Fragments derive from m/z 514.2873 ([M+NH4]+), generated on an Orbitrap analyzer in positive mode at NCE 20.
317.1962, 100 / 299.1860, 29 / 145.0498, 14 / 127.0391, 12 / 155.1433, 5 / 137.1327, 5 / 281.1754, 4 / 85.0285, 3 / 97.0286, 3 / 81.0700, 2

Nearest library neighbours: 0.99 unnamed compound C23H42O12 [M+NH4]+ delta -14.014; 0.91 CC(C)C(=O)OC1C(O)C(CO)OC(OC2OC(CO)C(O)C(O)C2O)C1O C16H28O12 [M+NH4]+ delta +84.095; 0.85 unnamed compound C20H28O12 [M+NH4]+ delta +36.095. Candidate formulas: C21H38F2N4O5S (+0.8 ppm), C24H35ClF2N6O (+1.2 ppm), C22H40O12 (+3.0 ppm), C21H41FN4O4S2 (-3.7 ppm), C17H38ClN10O3P (-4.0 ppm); 98 CHNOPSFCl formulas within 5 ppm. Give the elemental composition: C22H40O12. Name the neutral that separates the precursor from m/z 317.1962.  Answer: C6H15NO6. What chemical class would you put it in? Lipids and lipid-like molecules / Saccharolipids. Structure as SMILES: CC(C)CCCCCCC(=O)OCC1OC(OC2OC(CO)C(O)C(O)C2O)C(O)C(O)C1O.
